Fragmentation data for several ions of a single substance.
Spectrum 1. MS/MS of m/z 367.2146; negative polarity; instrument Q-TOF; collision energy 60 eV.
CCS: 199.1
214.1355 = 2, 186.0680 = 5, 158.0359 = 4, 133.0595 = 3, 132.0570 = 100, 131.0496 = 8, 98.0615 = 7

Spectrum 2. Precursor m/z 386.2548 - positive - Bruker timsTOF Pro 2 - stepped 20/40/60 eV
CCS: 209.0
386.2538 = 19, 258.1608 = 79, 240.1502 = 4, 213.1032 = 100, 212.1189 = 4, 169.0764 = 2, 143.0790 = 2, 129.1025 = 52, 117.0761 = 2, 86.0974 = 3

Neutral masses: 368.2219 from 367.2146 as [M-H]-, 368.2210 from 386.2548 as [M+NH4]+.
1. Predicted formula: C21H28N4O2
2. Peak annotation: from the [M-H]- precursor, 186.0680 C10H8N3O-, 158.0359 C8H4N3O-, 132.0570 C7H6N3-, 98.0615 C5H8NO-
3. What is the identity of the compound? N-(1-cyclohexyl-1H-1,3-benzodiazol-2-yl)-3-[(2-methylcyclopropyl)formamido]propanamide
4. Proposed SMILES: CC1CC1C(=O)NCCC(=O)Nc1nc2ccccc2n1C1CCCCC1
